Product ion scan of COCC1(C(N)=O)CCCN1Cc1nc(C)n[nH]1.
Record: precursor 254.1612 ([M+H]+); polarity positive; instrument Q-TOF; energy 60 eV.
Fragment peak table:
m/z: 70.0651, 80.0492, 82.0650, 84.0558, 94.0656, 96.0561, 96.0812, 98.0605, 110.0605, 113.0835, 114.0906
Abundance: 16, 7, 13, 4, 9, 9, 2, 100, 3, 2, 4
ion: C4H8N+, C5H6N+, C5H8N+, C3H6N3+, C6H8N+, C4H6N3+, C6H10N+, C5H8NO+, C6H8NO+, C4H9N4+, C6H12NO+
